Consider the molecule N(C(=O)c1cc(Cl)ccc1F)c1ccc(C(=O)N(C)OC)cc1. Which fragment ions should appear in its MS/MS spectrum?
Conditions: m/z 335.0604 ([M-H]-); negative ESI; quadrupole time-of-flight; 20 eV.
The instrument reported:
mass/charge | I
----- | -----
335.0609 | 606
320.0372 | 113
303.0348 | 999
275.0143 | 94
261.0362 | 196
247.0208 | 251
175.0505 | 77
173.0360 | 56
128.9914 | 468
118.0292 | 22
